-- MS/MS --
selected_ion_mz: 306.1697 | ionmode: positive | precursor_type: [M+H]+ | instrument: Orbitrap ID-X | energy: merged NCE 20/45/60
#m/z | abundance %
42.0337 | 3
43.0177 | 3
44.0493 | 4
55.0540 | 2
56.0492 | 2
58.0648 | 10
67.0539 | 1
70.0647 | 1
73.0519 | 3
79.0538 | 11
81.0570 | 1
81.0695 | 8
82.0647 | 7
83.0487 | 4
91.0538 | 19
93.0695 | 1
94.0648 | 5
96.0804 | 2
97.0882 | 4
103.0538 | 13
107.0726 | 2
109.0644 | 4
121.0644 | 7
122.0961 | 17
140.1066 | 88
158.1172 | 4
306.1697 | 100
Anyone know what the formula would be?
C17H23NO4
Do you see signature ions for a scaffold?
91.0538 = benzyl/tropylium
Predicted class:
Tropane alkaloids
Compound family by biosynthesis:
Alkaloids > Ornithine alkaloids
Annotated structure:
CN1C2CC(OC(=O)C(CO)c3ccccc3)CC1C(O)C2
Assigned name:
anisodamine
Isolated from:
Hyoscyamus albus, Anisodus tanguticus and 9 more
